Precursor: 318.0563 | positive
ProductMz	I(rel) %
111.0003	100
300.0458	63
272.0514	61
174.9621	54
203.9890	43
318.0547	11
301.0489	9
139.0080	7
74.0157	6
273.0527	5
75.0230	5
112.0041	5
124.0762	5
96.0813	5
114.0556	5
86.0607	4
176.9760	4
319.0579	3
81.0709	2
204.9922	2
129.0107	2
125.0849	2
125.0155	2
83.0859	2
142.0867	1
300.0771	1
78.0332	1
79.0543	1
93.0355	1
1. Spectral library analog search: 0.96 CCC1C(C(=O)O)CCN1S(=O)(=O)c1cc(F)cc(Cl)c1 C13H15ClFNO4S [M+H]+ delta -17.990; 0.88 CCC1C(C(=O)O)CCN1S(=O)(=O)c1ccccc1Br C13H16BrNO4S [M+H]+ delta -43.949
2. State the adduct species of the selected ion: [M+H]+
3. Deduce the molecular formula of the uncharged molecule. C13H16ClNO4S
4. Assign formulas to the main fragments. 300.0458 C13H15ClNO3S+; 272.0514 C12H15ClNO2S+; 203.9890 C7H7ClNO2S+; 174.9621 C6H4ClO2S+; 111.0003 C6H4Cl+
5. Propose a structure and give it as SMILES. C(=O)(O)C1CCN(S(=O)(=O)c2cccc(Cl)c2)C1CC
6. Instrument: Bruker timsTOF Pro 2
7. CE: 20/40/60 eV combined
8. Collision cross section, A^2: 164.3
